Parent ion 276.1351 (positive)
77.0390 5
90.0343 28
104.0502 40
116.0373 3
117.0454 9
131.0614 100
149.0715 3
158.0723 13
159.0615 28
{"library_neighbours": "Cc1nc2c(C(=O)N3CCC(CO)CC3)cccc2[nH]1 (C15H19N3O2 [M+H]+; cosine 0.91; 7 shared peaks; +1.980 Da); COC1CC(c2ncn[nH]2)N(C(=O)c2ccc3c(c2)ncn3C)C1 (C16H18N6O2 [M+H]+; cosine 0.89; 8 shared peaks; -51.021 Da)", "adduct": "[M+H]+", "candidate_formulas": "C6H19ClFN7O2 (+2.0 ppm), C12H22NO4P (-3.0 ppm), C14H17N3O3 (+3.0 ppm), C8H18N7O2P (+6.8 ppm); 17 CHNOPSFCl formulas within 10 ppm", "formula": "C14H17N3O3", "fragments": "158.0723 C9H8N3+, 131.0614 C8H7N2+, 117.0454 C7H5N2+, 90.0343 C6H4N+, 77.0390 C6H5+", "smiles": "Cc1nc2c(C(=O)NC3CC(O)C(O)C3)cccc2[nH]1", "instrument": "Bruker timsTOF Pro 2", "collision_energy": "60 eV", "ccs": "171.5"}
